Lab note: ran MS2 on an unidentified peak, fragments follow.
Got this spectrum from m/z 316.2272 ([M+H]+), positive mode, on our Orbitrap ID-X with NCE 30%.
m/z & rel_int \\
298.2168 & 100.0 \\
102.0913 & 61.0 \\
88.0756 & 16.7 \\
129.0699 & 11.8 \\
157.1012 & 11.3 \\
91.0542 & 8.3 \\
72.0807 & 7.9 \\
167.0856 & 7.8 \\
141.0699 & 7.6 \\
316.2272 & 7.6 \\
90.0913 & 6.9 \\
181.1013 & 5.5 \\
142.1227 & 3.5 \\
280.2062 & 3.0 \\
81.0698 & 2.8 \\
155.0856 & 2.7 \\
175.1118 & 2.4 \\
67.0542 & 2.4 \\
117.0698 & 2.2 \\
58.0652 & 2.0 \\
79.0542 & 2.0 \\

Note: [M+H]+ assumed; M = 316.2272 - 1.0073 = 315.2199 Da.
Only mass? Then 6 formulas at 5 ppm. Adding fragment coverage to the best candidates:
C20H29NO2 +0.3 ppm, 94%
C10H27F2N7O2 +1.6 ppm, 81%
C17H30FNO3 -3.3 ppm, 39%
Top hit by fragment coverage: C20H29NO2 [+0.3 ppm, RDBE 7]
What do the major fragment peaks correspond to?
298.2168 C20H28NO+, loss of water (H2O)
167.0856 C13H11+, loss of C7H19NO2
157.1012 C12H13+, loss of C8H17NO2
141.0699 C11H9+, loss of C9H21NO2
129.0699 C10H9+, loss of C10H21NO2
102.0913 C5H12NO+, loss of C15H18O
91.0542 C7H7+, loss of C13H23NO2
88.0756 C4H10NO+, loss of C16H20O
72.0807 C4H10N+, loss of C16H20O2
So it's CCN(CC#CCC(O)(c1ccccc1)C1CCCC1)CCO, which fits C20H29NO2.
